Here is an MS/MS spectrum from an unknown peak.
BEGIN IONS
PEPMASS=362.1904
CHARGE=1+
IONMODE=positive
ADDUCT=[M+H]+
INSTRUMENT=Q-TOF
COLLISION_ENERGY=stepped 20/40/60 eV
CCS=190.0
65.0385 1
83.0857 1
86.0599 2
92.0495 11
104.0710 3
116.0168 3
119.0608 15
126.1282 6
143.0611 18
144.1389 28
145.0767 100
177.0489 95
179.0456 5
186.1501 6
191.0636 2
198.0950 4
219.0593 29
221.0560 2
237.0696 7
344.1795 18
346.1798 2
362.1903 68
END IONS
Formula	C19H27N3O2S
Smiles	CC(SCC(=O)N(CCO)C1CCCCC1)c1nc2ccccc2[nH]1
